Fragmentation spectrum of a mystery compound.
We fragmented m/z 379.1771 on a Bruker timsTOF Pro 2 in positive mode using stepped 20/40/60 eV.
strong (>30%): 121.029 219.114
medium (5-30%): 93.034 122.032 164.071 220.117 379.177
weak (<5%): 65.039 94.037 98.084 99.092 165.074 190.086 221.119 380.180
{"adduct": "[M+H]+", "formula": "C21H22N4O3", "name": "3-(4-{[5-(2-methylphenyl)-1,3,4-oxadiazol-2-yl]methyl}piperazine-1-carbonyl)phenol", "smiles": "o1c(CN2CCN(C(=O)c3cccc(O)c3)CC2)nnc1-c1ccccc1C"}
